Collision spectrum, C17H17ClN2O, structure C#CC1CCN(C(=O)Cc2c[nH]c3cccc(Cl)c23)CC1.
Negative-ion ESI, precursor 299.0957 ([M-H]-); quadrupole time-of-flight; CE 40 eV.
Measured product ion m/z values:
strong: 299.095 169.040 163.019
medium: 196.063 191.013 183.054 162.013
weak: 271.101 221.082 184.062 167.016 150.011 144.045
